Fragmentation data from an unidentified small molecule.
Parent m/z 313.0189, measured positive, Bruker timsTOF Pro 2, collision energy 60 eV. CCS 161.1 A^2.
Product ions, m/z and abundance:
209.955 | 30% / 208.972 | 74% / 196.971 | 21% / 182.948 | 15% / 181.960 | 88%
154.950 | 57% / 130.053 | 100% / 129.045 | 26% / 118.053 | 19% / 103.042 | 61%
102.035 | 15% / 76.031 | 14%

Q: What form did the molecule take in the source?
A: [M+H]+
Q: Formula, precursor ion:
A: C12H14BrN2O3+
Q: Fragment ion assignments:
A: 209.955 C8H5BrNO+; 208.972 C8H6BrN2+; 181.960 C7H5BrN+; 154.950 C6H4Br+; 130.053 C8H6N2+
Q: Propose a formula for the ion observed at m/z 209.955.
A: C8H5BrNO+
Q: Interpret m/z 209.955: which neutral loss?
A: C4H9NO2
Q: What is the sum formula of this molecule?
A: C12H13BrN2O3
Q: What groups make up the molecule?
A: amide, methoxy, benzene ring, aryl bromide
Q: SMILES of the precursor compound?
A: C(OC)C(=O)Nc1cc(Br)ccc1C1=NCCO1
